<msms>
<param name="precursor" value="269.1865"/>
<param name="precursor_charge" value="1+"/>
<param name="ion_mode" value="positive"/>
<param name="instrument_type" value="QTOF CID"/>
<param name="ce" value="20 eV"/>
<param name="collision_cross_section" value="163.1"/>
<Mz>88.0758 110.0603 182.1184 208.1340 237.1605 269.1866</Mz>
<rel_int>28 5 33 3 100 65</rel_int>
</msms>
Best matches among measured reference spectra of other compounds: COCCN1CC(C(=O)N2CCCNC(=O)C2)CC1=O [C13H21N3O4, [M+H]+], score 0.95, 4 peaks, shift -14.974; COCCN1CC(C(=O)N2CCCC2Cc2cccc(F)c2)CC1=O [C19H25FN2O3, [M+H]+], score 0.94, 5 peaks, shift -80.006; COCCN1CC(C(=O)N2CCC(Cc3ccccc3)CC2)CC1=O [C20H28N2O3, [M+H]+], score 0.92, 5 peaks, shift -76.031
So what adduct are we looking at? [M+H]+
Exact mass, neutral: 268.1787
Give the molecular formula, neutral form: C14H24N2O3
Write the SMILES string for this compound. COCCN1CC(C(=O)N2CCCC(C)C2)CC1=O
